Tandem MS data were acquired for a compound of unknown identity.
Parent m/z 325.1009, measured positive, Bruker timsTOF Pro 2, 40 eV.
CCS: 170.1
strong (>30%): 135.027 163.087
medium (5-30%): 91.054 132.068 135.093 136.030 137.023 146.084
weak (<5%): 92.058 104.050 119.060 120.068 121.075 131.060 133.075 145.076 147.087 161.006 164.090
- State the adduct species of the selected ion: [M+H]+
- What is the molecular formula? C18H16N2O2S
- Elucidated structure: CN1C(=O)CN(C(=O)C2CSc3ccccc32)c2ccccc21
